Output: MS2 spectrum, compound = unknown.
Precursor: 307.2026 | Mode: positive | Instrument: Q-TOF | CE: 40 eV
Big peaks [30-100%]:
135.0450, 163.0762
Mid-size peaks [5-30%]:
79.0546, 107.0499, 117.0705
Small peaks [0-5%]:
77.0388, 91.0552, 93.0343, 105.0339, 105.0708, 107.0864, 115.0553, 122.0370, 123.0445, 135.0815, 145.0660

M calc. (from [M+H]+): 307.2026 - 1.0073 = 306.1953 Da
Candidates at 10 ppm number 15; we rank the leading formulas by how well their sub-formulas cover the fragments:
C17H26N2O3 +3.2 ppm, 100%
C12H27ClN6O +6.0 ppm, 76%
C22H26O -9.9 ppm, 23%
C15H23FN6 -4.9 ppm, 14%
C17H26F4 -5.7 ppm, 4%
Taking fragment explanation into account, C17H26N2O3 ranks highest (+3.2 ppm; RDBE 6).
Here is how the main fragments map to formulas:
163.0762 C10H11O2+, loss of C7H16N2O
135.0450 C8H7O2+, loss of C9H20N2O
123.0445 C7H7O2+, loss of C10H20N2O
117.0705 C9H9+, loss of C8H18N2O3
107.0499 C7H7O+, loss of C10H20N2O2
79.0546 C6H7+, loss of C11H20N2O3
77.0388 C6H5+, loss of C11H22N2O3; phenyl
Assign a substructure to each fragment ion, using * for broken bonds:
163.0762 *Cc1cccc2c1OCCCO2
So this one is 2-{[(3,4-dihydro-2H-1,5-benzodioxepin-6-yl)methyl]amino}-N,N,3-trimethylbutanamide, C17H26N2O3, with SMILES CC(C)C(NCc1cccc2c1OCCCO2)C(=O)N(C)C.
